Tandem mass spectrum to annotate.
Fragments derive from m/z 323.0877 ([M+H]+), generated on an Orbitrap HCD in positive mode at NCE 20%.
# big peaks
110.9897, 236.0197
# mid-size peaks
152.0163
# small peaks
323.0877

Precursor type [M+H]+; M(neutral) = 323.0877 - 1.0073 = 322.0804 Da.
Of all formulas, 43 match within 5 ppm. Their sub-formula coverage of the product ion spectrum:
C15H18N2O2S2 -1.7 ppm, 100%
C8H15FN8OS2 +3.1 ppm, 100%
C15H10N6O3 -3.2 ppm, 69%
Tied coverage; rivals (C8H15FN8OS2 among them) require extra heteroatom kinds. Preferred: C15H18N2O2S2, -1.7 ppm, RDBE 8.
Which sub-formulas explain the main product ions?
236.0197 C11H10NOS2+, loss of morpholine (C4H9NO)
152.0163 C7H6NOS+, loss of C8H13NOS
110.9897 C5H3OS+, loss of C10H16N2OS
The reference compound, O=C(NCC(c1cccs1)N1CCOCC1)c1cccs1, has the formula C15H18N2O2S2.
